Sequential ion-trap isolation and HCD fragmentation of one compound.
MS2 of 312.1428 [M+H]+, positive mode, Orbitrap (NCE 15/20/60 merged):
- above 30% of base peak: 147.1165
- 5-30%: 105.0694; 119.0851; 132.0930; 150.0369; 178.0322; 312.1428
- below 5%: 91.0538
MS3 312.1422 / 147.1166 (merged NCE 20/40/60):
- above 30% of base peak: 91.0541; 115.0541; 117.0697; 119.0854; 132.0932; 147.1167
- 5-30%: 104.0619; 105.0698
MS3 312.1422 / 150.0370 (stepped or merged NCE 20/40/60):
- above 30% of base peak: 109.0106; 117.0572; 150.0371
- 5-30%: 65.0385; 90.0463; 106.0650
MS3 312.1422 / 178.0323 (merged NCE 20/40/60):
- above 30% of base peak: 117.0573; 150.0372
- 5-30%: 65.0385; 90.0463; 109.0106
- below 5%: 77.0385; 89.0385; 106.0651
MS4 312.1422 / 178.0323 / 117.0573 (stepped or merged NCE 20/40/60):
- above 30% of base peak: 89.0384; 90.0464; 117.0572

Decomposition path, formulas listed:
C19H22NOS+, minus C8H7NOS gives C11H15+
C19H22NOS+, minus C11H14O gives C8H8NS+
C19H22NOS+, minus C10H14 gives C9H8NOS+, minus CHOS gives C8H7N+
1. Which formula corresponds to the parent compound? C19H21NOS
2. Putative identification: 4-(4-tert-butylbenzyl)-2H-1,4-benzothiazin-3(4H)-one
3. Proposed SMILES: CC(C)(C)c1ccc(CN2C(=O)CSc3ccccc32)cc1
